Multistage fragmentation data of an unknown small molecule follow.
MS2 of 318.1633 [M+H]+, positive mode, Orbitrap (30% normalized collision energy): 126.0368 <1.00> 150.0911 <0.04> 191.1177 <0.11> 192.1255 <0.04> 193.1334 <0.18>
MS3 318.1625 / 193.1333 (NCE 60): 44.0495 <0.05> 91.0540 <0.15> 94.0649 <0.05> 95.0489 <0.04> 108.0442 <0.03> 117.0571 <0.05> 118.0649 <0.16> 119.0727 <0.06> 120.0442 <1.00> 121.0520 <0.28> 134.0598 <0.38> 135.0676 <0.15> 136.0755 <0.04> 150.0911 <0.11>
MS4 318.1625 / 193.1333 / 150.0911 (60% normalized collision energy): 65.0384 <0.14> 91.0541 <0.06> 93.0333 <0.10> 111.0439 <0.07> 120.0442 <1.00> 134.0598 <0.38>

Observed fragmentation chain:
C17H24N3OS+, minus C6H7NS gives C11H17N2O+, minus C2H5N gives C9H12NO+
- Anyone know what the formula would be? C17H23N3OS
- Identify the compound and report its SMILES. COc1ccccc1N1CCN(Cc2sc(C)nc2C)CC1
